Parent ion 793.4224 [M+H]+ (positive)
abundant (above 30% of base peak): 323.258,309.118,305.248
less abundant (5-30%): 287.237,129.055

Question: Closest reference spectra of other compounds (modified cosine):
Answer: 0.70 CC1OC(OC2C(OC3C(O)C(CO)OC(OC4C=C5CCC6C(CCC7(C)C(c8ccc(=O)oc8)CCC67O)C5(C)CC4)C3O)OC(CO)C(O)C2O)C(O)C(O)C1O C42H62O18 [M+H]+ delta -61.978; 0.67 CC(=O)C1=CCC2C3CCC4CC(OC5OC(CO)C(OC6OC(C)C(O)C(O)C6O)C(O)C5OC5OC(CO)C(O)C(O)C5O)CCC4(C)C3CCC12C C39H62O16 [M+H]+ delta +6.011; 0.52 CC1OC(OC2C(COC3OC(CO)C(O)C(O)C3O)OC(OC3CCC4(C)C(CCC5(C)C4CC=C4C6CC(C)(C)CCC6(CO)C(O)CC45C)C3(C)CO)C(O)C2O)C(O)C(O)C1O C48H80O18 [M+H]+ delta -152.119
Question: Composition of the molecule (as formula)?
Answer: C38H64O17
Question: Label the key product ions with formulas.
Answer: 323.258 C20H35O3+; 309.118 C12H21O9+; 305.248 C20H33O2+; 287.237 C20H31O+; 129.055 C6H9O3+
Question: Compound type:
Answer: Lipids and lipid-like molecules > Prenol lipids > Terpene glycosides
Question: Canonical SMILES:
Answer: CC1OC(OC2C(CO)OC(OC3CCC4(C)C5CCC(C)(C(CO)OC6OC(CO)C(O)C(O)C6O)CC5=CCC4C3(C)C)C(O)C2O)C(O)C(O)C1O
Question: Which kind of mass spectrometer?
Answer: Orbitrap ID-X
Question: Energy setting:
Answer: NCE 15
